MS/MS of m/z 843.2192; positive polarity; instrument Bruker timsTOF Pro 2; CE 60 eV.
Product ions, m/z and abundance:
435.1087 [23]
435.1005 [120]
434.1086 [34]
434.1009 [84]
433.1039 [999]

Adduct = [2M+Na]+
Formula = C21H19ClN4O3
Fragments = 433.1039 C21H19ClN4NaO3+
